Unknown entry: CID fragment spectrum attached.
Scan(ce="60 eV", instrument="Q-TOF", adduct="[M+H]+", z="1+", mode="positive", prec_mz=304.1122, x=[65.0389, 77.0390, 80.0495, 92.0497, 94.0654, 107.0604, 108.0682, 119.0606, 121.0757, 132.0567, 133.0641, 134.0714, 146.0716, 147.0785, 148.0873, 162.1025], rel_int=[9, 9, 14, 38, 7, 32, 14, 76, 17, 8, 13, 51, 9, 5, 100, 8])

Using [M+H]+, the arithmetic 304.1122 - 1.0073 gives 303.1049 Da for M.
Taking C15H17N3O2S from the 44 candidates at 10 ppm (+2.6 ppm error, RDBE 9).
Product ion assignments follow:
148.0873 C8H10N3+, loss of C7H8O2S
134.0714 C7H8N3+, loss of C8H10O2S
121.0757 C7H9N2+, loss of C8H9NO2S
119.0606 C7H7N2+, loss of C8H11NO2S
108.0682 C6H8N2+, loss of C9H10NO2S
107.0604 C6H7N2+, loss of C9H11NO2S
92.0497 C6H6N+, loss of C9H12N2O2S
77.0390 C6H5+, loss of C9H13N3O2S; phenyl
65.0389 C5H5+, loss of C10H13N3O2S
Fragment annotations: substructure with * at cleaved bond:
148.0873 *CN1CCc2cncnc2C1
134.0714 *N1CCc2cncnc2C1
121.0757 *CCc1cncnc1C*
119.0606 *CCc1cncnc1C*
Record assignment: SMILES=O=S(=O)(CCN1CCc2cncnc2C1)c1ccccc1; formula=C15H17N3O2S
